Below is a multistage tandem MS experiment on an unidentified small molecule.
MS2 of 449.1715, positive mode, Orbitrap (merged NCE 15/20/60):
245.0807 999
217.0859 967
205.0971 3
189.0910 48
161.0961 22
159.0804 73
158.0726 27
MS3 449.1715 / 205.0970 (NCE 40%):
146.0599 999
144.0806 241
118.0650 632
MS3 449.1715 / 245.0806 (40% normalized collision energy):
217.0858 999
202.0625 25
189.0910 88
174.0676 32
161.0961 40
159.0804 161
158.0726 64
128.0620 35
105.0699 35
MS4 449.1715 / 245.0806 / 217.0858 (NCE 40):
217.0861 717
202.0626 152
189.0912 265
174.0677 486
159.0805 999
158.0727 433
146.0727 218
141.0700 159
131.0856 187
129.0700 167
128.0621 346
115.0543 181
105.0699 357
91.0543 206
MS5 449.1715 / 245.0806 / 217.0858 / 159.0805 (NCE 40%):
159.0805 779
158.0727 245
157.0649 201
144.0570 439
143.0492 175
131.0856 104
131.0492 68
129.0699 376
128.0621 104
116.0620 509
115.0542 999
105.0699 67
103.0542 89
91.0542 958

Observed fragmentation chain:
C25H25N2O6+, minus C14H12O4 gives C11H13N2O2+
C25H25N2O6+, minus C11H12N2O2 gives C14H13O4+, minus CO gives C13H13O3+, minus C2H2O2 gives C11H11O+
1. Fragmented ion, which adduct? [M+H]+
2. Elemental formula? C25H24N2O6
3. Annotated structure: COc1cc(C)cc2oc(=O)c(CC(=O)NC(Cc3c[nH]c4ccccc34)C(=O)O)c(C)c12
4. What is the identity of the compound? EiM07-29535
